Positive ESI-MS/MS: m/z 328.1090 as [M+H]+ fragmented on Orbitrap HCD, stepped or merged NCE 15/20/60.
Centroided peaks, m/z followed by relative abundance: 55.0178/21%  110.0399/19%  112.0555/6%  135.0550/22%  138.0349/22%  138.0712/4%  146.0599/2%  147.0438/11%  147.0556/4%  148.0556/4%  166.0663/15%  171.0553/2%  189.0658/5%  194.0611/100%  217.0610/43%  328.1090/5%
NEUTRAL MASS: 327.1019
PRECURSOR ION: C17H15FN3O3+
FRAGMENTS: 217.0610 C11H9N2O3+; 194.0611 C10H9FNO2+; 138.0349 C7H5FNO+
FORMULA: C17H14FN3O3
RDBE: 12
GROUPS: amide, benzene ring, aryl fluoride
SMILES: O=C(CCC(=O)Nc1noc2ccccc12)Nc1ccc(F)cc1
